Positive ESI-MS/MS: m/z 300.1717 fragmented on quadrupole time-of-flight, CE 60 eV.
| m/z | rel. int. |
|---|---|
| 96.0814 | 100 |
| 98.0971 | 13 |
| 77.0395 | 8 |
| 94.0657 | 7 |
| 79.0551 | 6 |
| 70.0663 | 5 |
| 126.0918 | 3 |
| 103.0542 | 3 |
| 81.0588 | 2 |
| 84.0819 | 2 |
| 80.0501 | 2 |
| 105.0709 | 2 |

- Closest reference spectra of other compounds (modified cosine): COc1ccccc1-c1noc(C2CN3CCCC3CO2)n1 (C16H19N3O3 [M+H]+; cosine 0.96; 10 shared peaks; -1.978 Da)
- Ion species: [M+H]+
- Determine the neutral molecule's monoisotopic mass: 299.1634
- Formula: C17H21N3O2
- Top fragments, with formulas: 98.0971 C6H12N+, 96.0814 C6H10N+, 77.0395 C6H5+
- Can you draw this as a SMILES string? CCc1ccc(-c2noc(C3CN4CCCC4CO3)n2)cc1
